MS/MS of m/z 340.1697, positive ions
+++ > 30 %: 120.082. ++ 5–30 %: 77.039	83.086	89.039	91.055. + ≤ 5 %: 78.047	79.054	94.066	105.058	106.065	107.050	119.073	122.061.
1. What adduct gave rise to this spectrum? [M+H]+
2. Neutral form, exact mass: 339.1617
3. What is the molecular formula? C16H25N3O3S
4. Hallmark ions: 91.055 = benzyl/tropylium, 77.039 = phenyl
5. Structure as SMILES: c1cc(CNC(=O)N(C)CC2CCCC2)ccc1S(=O)(=O)NC
6. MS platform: Bruker timsTOF Pro 2
7. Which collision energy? 60 eV
8. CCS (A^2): 187.9
